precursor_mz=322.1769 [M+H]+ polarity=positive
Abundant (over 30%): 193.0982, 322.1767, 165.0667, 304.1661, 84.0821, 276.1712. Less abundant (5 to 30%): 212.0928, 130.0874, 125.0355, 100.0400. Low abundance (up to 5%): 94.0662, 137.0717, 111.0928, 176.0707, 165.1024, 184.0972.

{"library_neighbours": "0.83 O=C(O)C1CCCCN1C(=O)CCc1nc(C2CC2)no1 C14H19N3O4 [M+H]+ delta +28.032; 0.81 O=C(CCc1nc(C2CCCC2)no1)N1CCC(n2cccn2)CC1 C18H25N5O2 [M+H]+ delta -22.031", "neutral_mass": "321.1689", "candidate_formulas": "C16H23N3O4 (+2.4 ppm), C14H28NO5P (-2.8 ppm), C10H24N7O3P (+5.6 ppm), C9H20FN9O3 (+7.2 ppm), C16H26ClF2NO (+7.9 ppm); 25 CHNOPSFCl formulas within 10 ppm", "formula": "C16H23N3O4", "smiles": "O=C(O)C1CCCCN1C(=O)CCc1nc(C2CCCC2)no1", "instrument": "Bruker timsTOF Pro 2", "collision_energy": "20 eV", "ccs": "176.8"}
